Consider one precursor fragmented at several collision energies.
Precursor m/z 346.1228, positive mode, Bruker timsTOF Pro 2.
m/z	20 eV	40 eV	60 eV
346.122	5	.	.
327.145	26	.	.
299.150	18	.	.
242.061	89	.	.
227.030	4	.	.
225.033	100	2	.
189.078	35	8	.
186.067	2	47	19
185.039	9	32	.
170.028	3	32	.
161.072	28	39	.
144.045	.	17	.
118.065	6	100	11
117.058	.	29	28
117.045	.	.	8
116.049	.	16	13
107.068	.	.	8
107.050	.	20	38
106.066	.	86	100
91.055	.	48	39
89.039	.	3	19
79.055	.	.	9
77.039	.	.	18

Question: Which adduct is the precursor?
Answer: [M+H]+
Question: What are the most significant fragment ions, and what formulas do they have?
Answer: 170.028 C7H8NO2S+, 161.072 C9H9N2O+, 144.045 C9H6NO+, 118.065 C8H8N+, 117.058 C8H7N+, 116.049 C8H6N+, 106.066 C7H8N+, 91.055 C7H7+
Question: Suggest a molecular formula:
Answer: C17H19N3O3S
Question: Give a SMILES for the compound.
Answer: NS(=O)(=O)c1ccc(CNC(=O)N2CCC2c2ccccc2)cc1
Question: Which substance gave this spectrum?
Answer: 2-phenyl-N-[(4-sulfamoylphenyl)methyl]azetidine-1-carboxamide
